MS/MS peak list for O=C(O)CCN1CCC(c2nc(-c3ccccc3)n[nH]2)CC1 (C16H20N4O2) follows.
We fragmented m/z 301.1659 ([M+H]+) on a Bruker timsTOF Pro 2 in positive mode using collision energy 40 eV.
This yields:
94.0659[0.043](C6H8N+) 96.0814[0.311](C6H10N+) 154.0869[0.092](C8H12NO2+) 198.1033[1.000](C12H12N3+)
212.1189[0.044](C13H14N3+) 213.1162[0.030] 241.1457[0.594](C14H17N4+) 299.1516[0.026]
